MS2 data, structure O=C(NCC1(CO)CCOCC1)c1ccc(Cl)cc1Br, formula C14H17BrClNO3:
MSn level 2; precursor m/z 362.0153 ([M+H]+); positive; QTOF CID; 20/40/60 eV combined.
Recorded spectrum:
93.069, 75; 109.989, 62; 109.993, 431; 188.911, 138; 216.906, 1000; 344.003, 152; 362.015, 238
